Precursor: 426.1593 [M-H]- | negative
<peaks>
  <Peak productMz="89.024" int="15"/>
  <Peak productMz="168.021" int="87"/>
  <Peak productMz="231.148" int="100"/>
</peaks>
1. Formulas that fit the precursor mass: C15H26N9O2PS (-0.5 ppm), C23H26ClN3O3 (+0.7 ppm), C12H24F2N9O4P (+2.1 ppm), C19H30ClF3NO2P (+2.6 ppm), C14H30N5O6PS (+2.7 ppm); 71 CHNOPSFCl formulas within 5 ppm
2. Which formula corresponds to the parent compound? C23H26ClN3O3
3. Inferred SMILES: CC(NC(=O)C1CCN(C(=O)N2CCOc3ccc(Cl)cc32)CC1)c1ccccc1
4. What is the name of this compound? 1-(6-CHLORO-3,4-DIHYDRO-2H-1,4-BENZOXAZINE-4-CARBONYL)-N-(1-PHENYLETHYL)PIPERIDINE-4-CARBOXAMIDE
5. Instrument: Orbitrap ID-X
6. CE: 20% (normalized)
